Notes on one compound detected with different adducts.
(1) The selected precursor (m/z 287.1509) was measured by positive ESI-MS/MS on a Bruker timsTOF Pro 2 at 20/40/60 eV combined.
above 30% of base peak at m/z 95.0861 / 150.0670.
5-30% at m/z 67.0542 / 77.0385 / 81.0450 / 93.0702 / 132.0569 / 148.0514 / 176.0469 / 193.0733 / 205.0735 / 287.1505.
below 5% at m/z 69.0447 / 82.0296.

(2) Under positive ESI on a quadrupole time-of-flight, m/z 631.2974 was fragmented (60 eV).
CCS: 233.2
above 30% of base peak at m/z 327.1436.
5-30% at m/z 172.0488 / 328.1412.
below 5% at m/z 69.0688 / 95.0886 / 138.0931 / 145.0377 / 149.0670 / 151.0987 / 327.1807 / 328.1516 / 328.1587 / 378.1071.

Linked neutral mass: 304.1542 from 287.1509 as [M+H-H2O]+, 304.1541 from 631.2974 as [2M+Na]+
Write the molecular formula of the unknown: C15H20N4O3
Identify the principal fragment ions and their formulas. from the [2M+Na]+ precursor, 327.1436 C15H20N4NaO3+; 172.0488 C7H7N3NaO+
Translate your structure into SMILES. CC1(C)CCC(CNC(=O)c2cc(Cn3cccn3)on2)O1
